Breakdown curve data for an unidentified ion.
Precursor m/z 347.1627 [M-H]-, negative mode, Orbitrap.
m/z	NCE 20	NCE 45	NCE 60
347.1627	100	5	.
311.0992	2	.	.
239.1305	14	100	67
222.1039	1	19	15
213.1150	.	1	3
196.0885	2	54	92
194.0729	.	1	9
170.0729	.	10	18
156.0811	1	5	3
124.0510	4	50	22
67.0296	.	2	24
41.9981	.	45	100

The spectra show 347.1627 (C16H20FN6O2-) as the strongest signal at low energy, with 41.9981 (CNO-) taking its place at high energy.
1. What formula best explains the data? C16H21FN6O2
2. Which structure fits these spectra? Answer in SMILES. CC(C)c1nc(N2CCN(C(=O)Cn3cccn3)CC2)[nH]c(=O)c1F
